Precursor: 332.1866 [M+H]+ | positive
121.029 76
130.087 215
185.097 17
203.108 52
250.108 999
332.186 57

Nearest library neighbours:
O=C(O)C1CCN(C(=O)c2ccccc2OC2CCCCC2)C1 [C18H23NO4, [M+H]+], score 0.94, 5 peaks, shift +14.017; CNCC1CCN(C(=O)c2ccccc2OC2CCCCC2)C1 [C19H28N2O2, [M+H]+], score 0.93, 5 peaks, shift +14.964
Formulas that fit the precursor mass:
C16H26FNO5 (-0.5 ppm), C10H27FN5O4P (+2.6 ppm), C9H26FN7O3S (-2.6 ppm), C19H25NO4 (+2.9 ppm), C19H26ClN3 (-6.6 ppm); 26 CHNOPSFCl formulas within 10 ppm
Proposed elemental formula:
C19H25NO4
Structure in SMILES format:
C1CCC(Oc2ccccc2C(=O)N2CCC(C(=O)O)CC2)CC1
Instrument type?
Bruker timsTOF Pro 2
CE:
20 eV
CCS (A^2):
181.1
